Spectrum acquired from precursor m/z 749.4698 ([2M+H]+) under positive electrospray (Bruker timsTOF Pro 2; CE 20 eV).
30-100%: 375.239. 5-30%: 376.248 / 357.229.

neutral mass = 374.2318
fragments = 375.239 C20H31N4O3+; 357.229 C20H29N4O2+
formula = C20H30N4O3
groups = amide, alcohol, pyrrolidine, imidazole
smiles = Cn1cncc1C1CN(C(=O)CC2(O)CCCC2)CC1CNC(=O)C1CC1
